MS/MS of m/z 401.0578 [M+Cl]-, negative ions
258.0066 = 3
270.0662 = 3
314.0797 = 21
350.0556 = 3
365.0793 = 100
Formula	C19H15ClN4O2
Precursor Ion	C19H15Cl2N4O2-
Fragments	365.0793 C19H14ClN4O2-, 314.0797 C18H10N4O2-, 258.0066 C12H5ClN3O2-
Rdbe	14
Smiles	COc1c(Cl)cc2c([nH]c3cnccc32)c1NC(=O)c1cccnc1C
Instrument	Orbitrap ID-X, MSn scans merged into one pseudo-MS2
Collision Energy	stepped or merged NCE 15/20/40/60
